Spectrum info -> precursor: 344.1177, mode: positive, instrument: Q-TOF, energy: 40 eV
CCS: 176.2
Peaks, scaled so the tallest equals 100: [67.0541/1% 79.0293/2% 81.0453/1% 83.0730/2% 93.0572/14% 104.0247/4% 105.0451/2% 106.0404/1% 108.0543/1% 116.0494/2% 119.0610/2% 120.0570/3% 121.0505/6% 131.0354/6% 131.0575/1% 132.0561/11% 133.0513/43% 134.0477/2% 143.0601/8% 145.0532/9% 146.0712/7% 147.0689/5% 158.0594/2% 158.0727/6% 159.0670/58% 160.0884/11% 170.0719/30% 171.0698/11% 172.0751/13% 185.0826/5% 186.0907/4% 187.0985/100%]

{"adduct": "[M+H]+", "neutral_mass": "343.1103", "precursor_ion": "C16H18N5O2S+", "fragments": "187.0985 C10H11N4+; 170.0719 C10H8N3+; 160.0884 C9H10N3+; 159.0670 C8H7N4+; 143.0601 C9H7N2+; 133.0513 C6H5N4+; 132.0561 C7H6N3+; 93.0572 C6H7N+", "formula": "C16H17N5O2S", "rdbe": "11", "groups": "aniline nitrogen, nitrile, sulfonamide, benzene ring, piperidine", "smiles": "N#Cc1nccnc1N1CCCC(S(=O)(=O)Nc2ccccc2)C1"}
